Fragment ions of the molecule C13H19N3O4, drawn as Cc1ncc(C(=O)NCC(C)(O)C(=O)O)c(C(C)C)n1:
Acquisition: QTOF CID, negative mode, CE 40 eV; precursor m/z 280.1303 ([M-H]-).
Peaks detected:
70.0306:18 84.0098:4 87.0090:2 98.0252:100 107.0616:44 118.0504:5 126.0186:10 135.0920:38 163.0854:4 178.0982:3 190.0985:8 192.1122:4 202.0984:5 234.1250:50 235.1092:6 262.1199:7
Collision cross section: 169.6
